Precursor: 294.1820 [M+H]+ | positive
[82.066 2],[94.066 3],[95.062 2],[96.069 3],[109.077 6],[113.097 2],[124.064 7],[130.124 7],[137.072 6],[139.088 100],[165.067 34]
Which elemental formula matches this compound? C15H23N3O3. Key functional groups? urea, pyridine. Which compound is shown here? 1-(1,4-dimethyl-2-oxo-1,2-dihydropyridin-3-yl)-3-[1-(oxolan-2-yl)propyl]urea. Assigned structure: CCC(NC(=O)Nc1c(C)ccn(C)c1=O)C1CCCO1. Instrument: Bruker timsTOF Pro 2. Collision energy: 20/40/60 eV combined.
